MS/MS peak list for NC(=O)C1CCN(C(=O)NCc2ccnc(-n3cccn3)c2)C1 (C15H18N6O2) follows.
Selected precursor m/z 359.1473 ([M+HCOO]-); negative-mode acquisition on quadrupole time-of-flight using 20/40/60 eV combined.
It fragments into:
mz,intensity
70.0304,61
113.0718,858
144.0561,56
199.0624,789
216.0882,34
313.1428,999
